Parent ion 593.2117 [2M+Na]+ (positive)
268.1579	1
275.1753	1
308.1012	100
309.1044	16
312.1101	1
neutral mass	285.1113
formula	C15H15N3O3
fragments	308.1012 C15H15N3NaO3+
rdbe	10
instrument	Bruker timsTOF Pro 2
collision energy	20 eV
ccs	222.3
